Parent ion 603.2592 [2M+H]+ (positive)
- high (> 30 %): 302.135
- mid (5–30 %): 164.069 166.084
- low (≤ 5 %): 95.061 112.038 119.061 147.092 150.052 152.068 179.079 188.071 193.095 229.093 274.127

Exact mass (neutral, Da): 301.1263. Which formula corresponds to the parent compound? C11H14F3N7. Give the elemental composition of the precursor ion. C22H29F6N14+. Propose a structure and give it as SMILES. FC(F)(F)CN1CCC(CNc2ccc3nnnn3n2)C1. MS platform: Bruker timsTOF Pro 2. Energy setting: 40 eV. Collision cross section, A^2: 232.4.
